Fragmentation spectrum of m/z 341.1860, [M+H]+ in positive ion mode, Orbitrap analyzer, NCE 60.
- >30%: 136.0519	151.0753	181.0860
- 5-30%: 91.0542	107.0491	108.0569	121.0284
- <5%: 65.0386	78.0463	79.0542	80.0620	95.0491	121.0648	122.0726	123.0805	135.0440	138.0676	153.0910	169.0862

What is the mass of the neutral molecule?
340.1787
Formula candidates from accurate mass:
C20H24N2O3 (+0.1 ppm), C14H30Cl2N4O (-2.8 ppm), C15H33ClN2S2 (+4.0 ppm); 20 CHNOPSFCl formulas within 5 ppm
Neutral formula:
C20H24N2O3
Determine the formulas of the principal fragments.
181.0860 C10H13O3+; 151.0753 C9H11O2+; 136.0519 C8H8O2+; 108.0569 C7H8O+; 91.0542 C7H7+
What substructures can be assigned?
methoxy; secondary amine; benzene ring; indole
What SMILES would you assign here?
COc1cc(OC)c(OC)cc1CNCCc1c[nH]c2ccccc12
What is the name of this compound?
2-(1H-indol-3-yl)-N-(2,4,5-trimethoxybenzyl)ethanamine
